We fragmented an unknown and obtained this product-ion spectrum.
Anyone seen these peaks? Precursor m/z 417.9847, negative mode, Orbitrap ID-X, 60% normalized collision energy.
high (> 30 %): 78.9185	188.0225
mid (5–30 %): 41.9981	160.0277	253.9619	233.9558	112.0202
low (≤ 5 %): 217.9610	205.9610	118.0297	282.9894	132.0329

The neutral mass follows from [M-H]- as 417.9847 + 1.0073 = 418.9920 Da.
Allowing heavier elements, C17H11BrFN3O4 fits at +0.7 ppm (RDBE 13).
How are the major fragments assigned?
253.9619 C10H6BrFNO-, loss of C7H4N2O3
188.0225 C9H4N2O3-, loss of C8H6BrFNO
160.0277 C8H4N2O2-, loss of C9H6BrFNO2
78.9185 Br-, loss of C17H10FN3O4; bromide
41.9981 CNO-, loss of C16H10BrFN2O3; cyanate
Product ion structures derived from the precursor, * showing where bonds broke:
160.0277 *c1cccn1C1(*)CC(=O)NC1=O
Compound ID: Ranirestat; molecular formula C17H11BrFN3O4; SMILES O=C1CC2(C(=O)N1)C(=O)N(Cc1ccc(Br)cc1F)C(=O)c1cccn12
Note: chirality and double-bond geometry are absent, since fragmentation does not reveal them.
